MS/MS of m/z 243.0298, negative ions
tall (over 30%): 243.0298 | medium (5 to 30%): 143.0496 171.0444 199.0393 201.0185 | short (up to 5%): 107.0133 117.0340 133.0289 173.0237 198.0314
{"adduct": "[M-H]-", "neutral_mass": "244.0372", "formula": "C13H8O5", "class": "Benzopyrans", "name": "Gentisein", "smiles": "O=c1c2cc(O)ccc2oc2cc(O)cc(O)c12", "instrument": "Orbitrap ID-X", "collision_energy": "merged NCE 20/60"}
